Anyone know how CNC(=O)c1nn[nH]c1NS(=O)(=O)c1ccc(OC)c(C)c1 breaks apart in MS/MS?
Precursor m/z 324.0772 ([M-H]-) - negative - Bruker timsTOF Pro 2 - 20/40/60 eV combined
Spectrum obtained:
Major, above 30% of base peak: 185.027, 324.077. Moderate, 5-30%: 106.042, 121.066, 170.004, 188.070, 203.093, 267.055.
